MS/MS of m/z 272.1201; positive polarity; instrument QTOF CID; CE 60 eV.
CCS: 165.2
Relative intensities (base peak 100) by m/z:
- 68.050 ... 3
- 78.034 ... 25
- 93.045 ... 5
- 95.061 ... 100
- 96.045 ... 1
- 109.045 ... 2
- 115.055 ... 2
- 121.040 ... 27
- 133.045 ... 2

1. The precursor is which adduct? [M+H]+
2. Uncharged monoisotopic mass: 271.1121
3. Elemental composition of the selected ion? C15H15FN3O+
4. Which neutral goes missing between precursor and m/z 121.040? C9H10FN
5. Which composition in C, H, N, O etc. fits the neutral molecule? C15H14FN3O
6. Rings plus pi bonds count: 10
7. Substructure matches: urea, benzene ring, pyridine, aryl fluoride
8. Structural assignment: O=C(Nc1ccncc1)NC1CC1c1ccc(F)cc1
